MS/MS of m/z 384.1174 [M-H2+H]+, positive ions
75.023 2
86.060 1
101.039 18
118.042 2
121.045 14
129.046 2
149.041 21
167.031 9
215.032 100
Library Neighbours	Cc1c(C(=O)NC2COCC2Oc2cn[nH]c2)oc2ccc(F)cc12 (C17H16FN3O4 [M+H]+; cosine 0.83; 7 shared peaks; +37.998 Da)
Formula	C17H18F3N3O4
Fragments	215.032 C10H6F3O2+, 101.039 C8H5+
Smiles	Cc1noc(C2COCCN2C(=O)CCc2ccccc2OC(F)(F)F)n1
Instrument	Bruker timsTOF Pro 2
Collision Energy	20/40/60 eV combined
Ccs	185.2
